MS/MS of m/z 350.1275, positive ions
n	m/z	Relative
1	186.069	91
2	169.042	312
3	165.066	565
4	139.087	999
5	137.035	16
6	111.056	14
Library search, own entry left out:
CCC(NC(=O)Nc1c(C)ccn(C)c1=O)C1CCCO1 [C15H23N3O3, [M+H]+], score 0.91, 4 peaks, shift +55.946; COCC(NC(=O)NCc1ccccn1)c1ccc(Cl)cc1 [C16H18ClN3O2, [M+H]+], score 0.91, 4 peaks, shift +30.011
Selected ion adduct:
[M+H]+
Formulas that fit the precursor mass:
C15H19N5O3S (-1.8 ppm), C17H20ClN3O3 (+2.6 ppm), C9H24ClN5O5S (+4.5 ppm); 81 CHNOPSFCl formulas within 10 ppm
Molecular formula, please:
C17H20ClN3O3
Major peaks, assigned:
169.042 C9H10ClO+; 165.066 C8H9N2O2+; 139.087 C7H11N2O+
Calc. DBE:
9
In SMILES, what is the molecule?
O(C)CC(NC(=O)Nc1cccn(CC)c1=O)c1ccc(Cl)cc1
MS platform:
Bruker timsTOF Pro 2
CE:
20 eV
CCS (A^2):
184.1
